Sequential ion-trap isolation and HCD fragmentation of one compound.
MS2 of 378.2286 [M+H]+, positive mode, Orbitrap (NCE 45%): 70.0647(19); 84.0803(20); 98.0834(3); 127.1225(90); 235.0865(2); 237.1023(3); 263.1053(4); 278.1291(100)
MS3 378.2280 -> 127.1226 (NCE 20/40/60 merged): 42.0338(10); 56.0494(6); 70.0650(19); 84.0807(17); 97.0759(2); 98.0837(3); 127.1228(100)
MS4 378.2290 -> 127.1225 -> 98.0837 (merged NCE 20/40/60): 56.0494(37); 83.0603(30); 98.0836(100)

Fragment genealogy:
C22H28N5O+ -(C15H13N3O)-> C7H15N2+ -(C2H5)-> C5H10N2+
1. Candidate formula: C22H27N5O
2. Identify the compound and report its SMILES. COc1ccc(-c2nc(NCCN3CCN(C)CC3)c3ccccc3n2)cc1
